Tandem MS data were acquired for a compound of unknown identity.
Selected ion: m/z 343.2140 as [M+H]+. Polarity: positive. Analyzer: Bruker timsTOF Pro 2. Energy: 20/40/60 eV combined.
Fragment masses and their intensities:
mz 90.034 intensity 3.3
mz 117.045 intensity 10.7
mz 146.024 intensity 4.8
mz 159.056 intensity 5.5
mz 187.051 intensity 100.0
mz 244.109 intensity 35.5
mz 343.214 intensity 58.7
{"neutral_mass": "342.2056", "precursor_ion": "C19H27N4O2+", "fragments": "244.109 C13H14N3O2+; 187.051 C10H7N2O2+; 159.056 C9H7N2O+; 117.045 C7H5N2+; 90.034 C6H4N+", "formula": "C19H26N4O2", "rdbe": "9", "groups": "amide, tertiary amine, benzene ring, piperidine", "smiles": "O=C(NCCCN1CCCC(C)C1)c1ccc(-c2noc(C)n2)cc1"}
